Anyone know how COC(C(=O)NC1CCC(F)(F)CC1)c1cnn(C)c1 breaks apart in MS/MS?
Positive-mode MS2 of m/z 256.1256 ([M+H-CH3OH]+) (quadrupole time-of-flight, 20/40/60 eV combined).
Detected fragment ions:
228.131/100 [C11H16F2N3+];208.126/54;134.079/40 [C6H10F2N+];121.040/9 [C6H5N2O+];110.072/32;99.062/11 [C6H8F+];95.060/19 [C5H7N2+];83.061/12 [C4H7N2+]
Collision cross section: 160.7
